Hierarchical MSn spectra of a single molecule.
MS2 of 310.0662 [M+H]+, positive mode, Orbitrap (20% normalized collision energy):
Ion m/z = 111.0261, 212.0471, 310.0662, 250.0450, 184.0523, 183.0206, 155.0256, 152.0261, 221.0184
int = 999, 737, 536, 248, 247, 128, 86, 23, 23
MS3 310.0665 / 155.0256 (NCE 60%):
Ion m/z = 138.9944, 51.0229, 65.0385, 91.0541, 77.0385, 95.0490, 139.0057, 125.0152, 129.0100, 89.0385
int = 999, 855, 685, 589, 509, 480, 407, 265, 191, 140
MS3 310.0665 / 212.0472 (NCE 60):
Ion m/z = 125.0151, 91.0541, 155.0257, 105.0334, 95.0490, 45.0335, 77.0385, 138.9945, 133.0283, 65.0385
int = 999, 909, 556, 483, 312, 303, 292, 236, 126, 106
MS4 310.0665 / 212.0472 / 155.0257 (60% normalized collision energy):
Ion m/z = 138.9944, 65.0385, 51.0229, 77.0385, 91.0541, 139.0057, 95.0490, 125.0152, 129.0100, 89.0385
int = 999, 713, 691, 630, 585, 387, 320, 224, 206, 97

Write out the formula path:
C15H17ClNO2S+, minus C7H9NOS gives C8H8ClO+
C15H17ClNO2S+, minus C5H6S gives C10H11ClNO2+, minus C2H3NO gives C8H8ClO+
1. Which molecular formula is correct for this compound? C15H16ClNO2S
2. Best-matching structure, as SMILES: COC(=O)C(NCCc1cccs1)c1ccccc1Cl
